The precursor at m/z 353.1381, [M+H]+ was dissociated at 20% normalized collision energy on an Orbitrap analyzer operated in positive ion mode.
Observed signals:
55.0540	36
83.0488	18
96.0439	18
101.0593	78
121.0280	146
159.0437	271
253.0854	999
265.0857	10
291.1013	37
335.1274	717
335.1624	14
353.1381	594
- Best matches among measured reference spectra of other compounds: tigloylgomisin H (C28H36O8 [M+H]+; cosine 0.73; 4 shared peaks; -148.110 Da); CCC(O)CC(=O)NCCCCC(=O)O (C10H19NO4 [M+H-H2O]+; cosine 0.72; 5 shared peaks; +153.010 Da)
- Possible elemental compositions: C21H20O5 (-0.7 ppm), C12H22FN4O5P (-1.0 ppm), C14H26ClN2O4P (-3.0 ppm), C22H21FOS (+3.1 ppm); 42 CHNOPSFCl formulas within 5 ppm
- Provide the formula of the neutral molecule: C21H20O5
- Main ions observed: 335.1274 C21H19O4+, 253.0854 C16H13O3+, 159.0437 C10H7O2+, 121.0280 C7H5O2+, 101.0593 C5H9O2+
- Identify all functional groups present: carboxylic acid; ketone; benzene ring; alkyne
- In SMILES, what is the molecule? C#CCOc1ccc(C(=O)c2ccc(OCCCCC(=O)O)cc2)cc1
- Identify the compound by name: 5-(4-(4-(Prop-2-yn-1-yloxy)benzoyl)phenoxy)pentanoic acid
